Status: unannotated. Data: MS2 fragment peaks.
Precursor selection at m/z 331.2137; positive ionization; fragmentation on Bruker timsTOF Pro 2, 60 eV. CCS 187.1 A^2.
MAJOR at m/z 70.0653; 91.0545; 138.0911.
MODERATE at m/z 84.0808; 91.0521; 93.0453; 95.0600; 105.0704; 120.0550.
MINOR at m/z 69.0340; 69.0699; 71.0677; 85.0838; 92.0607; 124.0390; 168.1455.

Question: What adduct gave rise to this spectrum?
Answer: [M+H]+
Question: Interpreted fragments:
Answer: 138.0911 C8H12NO+; 120.0550 C6H6N3+; 95.0600 C5H7N2+; 93.0453 C5H5N2+; 91.0545 C7H7+; 84.0808 C5H10N+; 70.0653 C4H8N+; 69.0340 C4H5O+
Question: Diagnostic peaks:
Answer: 70.0653 = pyrrolinium (proline/pyrrolidine immonium)
Question: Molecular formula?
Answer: C18H26N4O2
Question: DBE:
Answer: 8
Question: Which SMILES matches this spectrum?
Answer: Cc1cnn(CC2CCCN2C(=O)C2CC(=O)N(CC3CC3)C2)c1
